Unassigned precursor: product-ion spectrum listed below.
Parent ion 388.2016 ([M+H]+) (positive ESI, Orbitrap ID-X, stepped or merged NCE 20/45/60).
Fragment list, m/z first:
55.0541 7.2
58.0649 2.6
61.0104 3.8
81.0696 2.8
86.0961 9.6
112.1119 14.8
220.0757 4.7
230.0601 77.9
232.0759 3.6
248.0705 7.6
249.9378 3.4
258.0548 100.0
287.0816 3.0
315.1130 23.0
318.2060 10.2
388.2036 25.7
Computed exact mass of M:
387.1947
Formula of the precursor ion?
C24H26N3O2+
Q: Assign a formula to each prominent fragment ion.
315.1130 C20H15N2O2+, 258.0548 C17H8NO2+, 232.0759 C16H10NO+, 230.0601 C16H8NO+, 112.1119 C7H14N+, 86.0961 C5H12N+, 55.0541 C4H7+
What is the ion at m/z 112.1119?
C7H14N+
Neutral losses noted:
C4H11N (diethylamine) to 315.1130
Which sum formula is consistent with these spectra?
C24H25N3O2
Calc. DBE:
14
Key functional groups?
amide; ketone; tertiary amine; benzene ring; pyridine
Structure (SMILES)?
CCN(CC)CCCNC(=O)c1cnc2c3c(cccc13)-c1ccccc1C2=O
